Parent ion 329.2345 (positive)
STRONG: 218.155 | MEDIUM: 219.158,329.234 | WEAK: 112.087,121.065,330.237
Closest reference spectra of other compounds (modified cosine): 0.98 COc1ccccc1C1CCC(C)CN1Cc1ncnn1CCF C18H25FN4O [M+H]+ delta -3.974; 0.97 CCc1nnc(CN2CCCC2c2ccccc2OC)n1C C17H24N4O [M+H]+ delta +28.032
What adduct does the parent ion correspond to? [M+H]+
Exact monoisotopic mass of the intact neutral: 328.2263
Based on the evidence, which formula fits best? C19H28N4O
Formula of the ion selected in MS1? C19H29N4O+
MS2 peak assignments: 218.155 C14H20NO+
Give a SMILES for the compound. CCc1nnc(CN2CC(C)CCC2c2ccccc2OC)n1C
Library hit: 1-[(5-ethyl-4-methyl-4H-1,2,4-triazol-3-yl)methyl]-2-(2-methoxyphenyl)-5-methylpiperidine
Instrument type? Bruker timsTOF Pro 2
Collision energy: 20 eV
Collision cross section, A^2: 178.8
